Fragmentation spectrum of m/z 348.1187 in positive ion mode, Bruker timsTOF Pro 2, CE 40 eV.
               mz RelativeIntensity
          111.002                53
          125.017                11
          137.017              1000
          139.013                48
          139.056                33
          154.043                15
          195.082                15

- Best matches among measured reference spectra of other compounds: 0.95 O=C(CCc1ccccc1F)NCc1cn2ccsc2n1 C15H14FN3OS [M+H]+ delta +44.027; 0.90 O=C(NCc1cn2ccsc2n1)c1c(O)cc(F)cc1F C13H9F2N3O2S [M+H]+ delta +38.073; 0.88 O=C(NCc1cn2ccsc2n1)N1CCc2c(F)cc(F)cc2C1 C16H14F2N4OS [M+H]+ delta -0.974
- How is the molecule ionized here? [M+H]+
- Possible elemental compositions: C17H18FN3O2S (+3.0 ppm), C14H16F3N3O4 (+6.1 ppm), C10H23FN3O5PS (+9.8 ppm); 79 CHNOPSFCl formulas within 10 ppm
- What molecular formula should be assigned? C17H18FN3O2S
- Which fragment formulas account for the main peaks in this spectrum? 139.056 C8H8FO+, 137.017 C6H5N2S+
- Structure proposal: COc1ccc(CCCC(=O)NCc2cn3ccsc3n2)cc1F
- Can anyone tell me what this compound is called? 4-(3-fluoro-4-methoxyphenyl)-N-({imidazo[2,1-b][1,3]thiazol-6-yl}methyl)butanamide
